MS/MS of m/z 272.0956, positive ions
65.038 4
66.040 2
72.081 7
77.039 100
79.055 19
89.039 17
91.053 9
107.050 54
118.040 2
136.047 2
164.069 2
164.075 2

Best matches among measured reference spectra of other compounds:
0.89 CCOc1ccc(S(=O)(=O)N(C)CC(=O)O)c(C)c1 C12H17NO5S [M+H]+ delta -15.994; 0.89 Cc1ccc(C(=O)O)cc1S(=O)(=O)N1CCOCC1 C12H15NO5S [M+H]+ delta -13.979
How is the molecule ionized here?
[M+H]+
Formulas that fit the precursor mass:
C12H17NO4S (+1.8 ppm), C9H18FNO5S (-2.4 ppm), C10H19F2NOS2 (+2.6 ppm); 23 CHNOPSFCl formulas within 10 ppm
Formula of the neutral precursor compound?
C12H17NO4S
Candidate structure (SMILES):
c1cc(C(=O)O)cc(S(=O)(=O)N(CC)CC)c1C
MS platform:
Bruker timsTOF Pro 2
CE:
60 eV
Collision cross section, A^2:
155.6
